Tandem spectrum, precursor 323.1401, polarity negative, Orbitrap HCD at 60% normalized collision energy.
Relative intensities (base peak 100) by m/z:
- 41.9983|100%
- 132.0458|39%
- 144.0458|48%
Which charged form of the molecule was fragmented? [M-H]-. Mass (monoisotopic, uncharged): 324.1474. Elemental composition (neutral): C19H20N2O3. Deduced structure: COc1cc(CC(=O)Nc2cccc3c2CCNC3=O)ccc1C.
